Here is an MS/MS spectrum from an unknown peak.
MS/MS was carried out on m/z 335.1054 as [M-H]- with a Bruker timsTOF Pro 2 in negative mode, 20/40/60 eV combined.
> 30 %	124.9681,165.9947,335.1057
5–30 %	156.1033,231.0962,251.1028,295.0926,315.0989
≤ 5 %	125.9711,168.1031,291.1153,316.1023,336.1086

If [M-H]- is correct, the neutral compound is 335.1054 + 1.0073 = 336.1127 Da.
For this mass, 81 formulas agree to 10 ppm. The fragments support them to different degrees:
C7H19F3N8S2 +0.2 ppm, 97%
C11H20F4N2O3S -1.2 ppm, 98%
C14H19F3N2O2S +2.2 ppm, 98%
C10H18FN6O4P +4.6 ppm, 95%
C9H20ClF3N6S +4.8 ppm, 91%
The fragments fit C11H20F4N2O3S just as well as C14H19F3N2O2S, but the true formula is C14H19F3N2O2S (+2.2 ppm, RDBE 5).
Assign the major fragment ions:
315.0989 C14H17F2N2O2S-, loss of hydrogen fluoride (FH)
295.0926 C14H16FN2O2S-, loss of F2H2
231.0962 C13H15N2S-, loss of CH3F3O2
165.9947 C5H3F3NS-, loss of C9H15NO2
156.1033 C8H14NO2-, loss of C6H4F3NS
Annotated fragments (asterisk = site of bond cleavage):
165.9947 *c1sc(C)nc1C(F)(F)F
156.1033 *N1C(C)CCC(C(=O)O)C1C
This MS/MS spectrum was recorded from Cc1nc(C(F)(F)F)c(CN2C(C)CCC(C(=O)O)C2C)s1, which has the formula C14H19F3N2O2S.
